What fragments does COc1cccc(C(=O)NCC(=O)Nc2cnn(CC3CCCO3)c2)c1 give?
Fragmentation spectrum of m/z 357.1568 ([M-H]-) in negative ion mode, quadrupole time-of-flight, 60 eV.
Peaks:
**0-5%** 83.0250 [C3H3N2O-]	109.0754 [C6H9N2-]	122.0366 [C5H4N3O-]	175.0269
**5-30%** 81.0325	93.0346 [C6H5O-]	103.0418	107.0501 [C7H7O-]	121.0312 [C7H5O2-]	131.0380 [C6H3N4-]	146.0242 [C8H4NO2-]	146.0602 [C9H8NO-]
**30-100%** 92.0268 [C4H2N3-]	108.0204 [C4H2N3O-]	148.0403 [C8H6NO2-]
Ion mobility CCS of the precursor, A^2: 196.6
